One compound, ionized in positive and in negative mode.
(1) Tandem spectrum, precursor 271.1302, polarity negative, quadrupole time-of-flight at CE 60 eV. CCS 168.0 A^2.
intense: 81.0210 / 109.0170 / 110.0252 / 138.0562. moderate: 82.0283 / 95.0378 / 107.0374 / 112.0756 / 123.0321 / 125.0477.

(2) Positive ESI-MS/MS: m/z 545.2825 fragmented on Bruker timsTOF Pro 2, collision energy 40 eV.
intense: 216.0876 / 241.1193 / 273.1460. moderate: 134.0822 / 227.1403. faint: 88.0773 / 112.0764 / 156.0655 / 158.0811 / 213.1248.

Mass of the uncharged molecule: 272.1375 from 271.1302 as [M-H]-, 272.1376 from 545.2825 as [2M+H]+.
Elemental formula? C12H20N2O5
Q: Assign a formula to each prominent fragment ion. from the [M-H]- precursor, 138.0562 C7H8NO2-, 110.0252 C5H4NO2-, 109.0170 C5H3NO2-, 95.0378 C5H5NO-, 82.0283 C4H4NO-
Candidate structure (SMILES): CCN1CC(C(=O)N(CCOC)CC(=O)O)CC1=O
